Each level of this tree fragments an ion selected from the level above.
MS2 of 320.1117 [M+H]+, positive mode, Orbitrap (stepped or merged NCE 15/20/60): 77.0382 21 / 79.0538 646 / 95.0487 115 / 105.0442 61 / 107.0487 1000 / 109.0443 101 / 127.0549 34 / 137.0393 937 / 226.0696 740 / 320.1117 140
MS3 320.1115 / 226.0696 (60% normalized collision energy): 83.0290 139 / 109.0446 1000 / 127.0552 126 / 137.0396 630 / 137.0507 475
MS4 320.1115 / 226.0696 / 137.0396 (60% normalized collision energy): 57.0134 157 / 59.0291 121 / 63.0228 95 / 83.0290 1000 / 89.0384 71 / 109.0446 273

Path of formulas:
C17H19FNO2S+, minus C6H6O gives C11H13FNOS+, minus C3H7NS gives C8H6FO+
1. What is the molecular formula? C17H18FNO2S
2. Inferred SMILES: Cc1ccc(C(=O)N2CCSC(c3ccco3)CC2)cc1F
